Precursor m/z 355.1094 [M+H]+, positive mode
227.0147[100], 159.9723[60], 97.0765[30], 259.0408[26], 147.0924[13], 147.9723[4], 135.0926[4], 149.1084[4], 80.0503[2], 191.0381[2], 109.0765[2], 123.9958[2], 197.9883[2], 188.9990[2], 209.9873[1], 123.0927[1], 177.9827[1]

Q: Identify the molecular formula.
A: C16H20Cl2N4O
Q: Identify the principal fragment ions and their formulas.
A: 259.0408 C11H13Cl2N2O+; 227.0147 C10H9Cl2N2+; 159.9723 C6H4Cl2N+; 147.9723 C5H4Cl2N+; 147.0924 C9H11N2+; 97.0765 C5H9N2+
Q: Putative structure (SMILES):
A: O(C)C1CC(c2nc(C)c(C)[nH]2)N(Cc2ncc(Cl)cc2Cl)C1
Q: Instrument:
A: Bruker timsTOF Pro 2
Q: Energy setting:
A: 40 eV
Q: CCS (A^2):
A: 181.7
